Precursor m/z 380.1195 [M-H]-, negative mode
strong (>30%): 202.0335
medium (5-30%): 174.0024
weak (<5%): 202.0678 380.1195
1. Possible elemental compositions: C16H20FN5O3S (-0.8 ppm), C19H16F5N3 (+0.9 ppm), C13H21F2N5O4S (-3.8 ppm), C15H19N5O7 (-4.4 ppm), C10H25ClFN5O5S (+4.9 ppm); 57 CHNOPSFCl formulas within 5 ppm
2. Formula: C16H20FN5O3S
3. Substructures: sulfone, urea, benzene ring, aryl fluoride
4. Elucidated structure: n12nc(C)nc1C(NC(=O)Nc1ccc(F)cc1S(=O)(=O)CC)CCC2
5. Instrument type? Orbitrap ID-X
6. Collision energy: NCE 20
